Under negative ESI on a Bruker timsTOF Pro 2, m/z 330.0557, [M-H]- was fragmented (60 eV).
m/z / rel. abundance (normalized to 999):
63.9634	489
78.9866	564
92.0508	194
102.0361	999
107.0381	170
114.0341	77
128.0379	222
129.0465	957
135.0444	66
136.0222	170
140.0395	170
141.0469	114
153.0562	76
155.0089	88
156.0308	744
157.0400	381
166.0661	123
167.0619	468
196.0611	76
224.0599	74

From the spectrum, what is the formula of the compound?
C15H13N3O4S
Structural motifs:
amide, sulfone, benzene ring, furan, pyrazole
Assigned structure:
CS(=O)(=O)c1ccccc1-n1cc(NC(=O)c2ccoc2)cn1
